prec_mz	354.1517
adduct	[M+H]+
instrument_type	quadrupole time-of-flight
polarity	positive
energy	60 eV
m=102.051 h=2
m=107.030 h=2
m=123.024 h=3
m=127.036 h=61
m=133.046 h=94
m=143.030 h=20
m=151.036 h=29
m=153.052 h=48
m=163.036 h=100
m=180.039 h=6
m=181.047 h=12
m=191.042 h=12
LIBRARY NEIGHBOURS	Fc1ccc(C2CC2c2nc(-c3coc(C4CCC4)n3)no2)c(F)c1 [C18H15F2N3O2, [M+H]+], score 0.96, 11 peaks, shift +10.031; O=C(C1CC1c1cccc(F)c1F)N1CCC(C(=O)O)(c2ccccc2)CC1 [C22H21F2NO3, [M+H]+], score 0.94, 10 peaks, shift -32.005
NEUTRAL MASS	353.1439
FORMULA	C18H21F2NO4
GROUPS	carboxylic acid, amide, benzene ring, aryl fluoride
SMILES	C1(C(=O)N(CCC(=O)O)C2CCOCC2)CC1c1ccc(F)c(F)c1
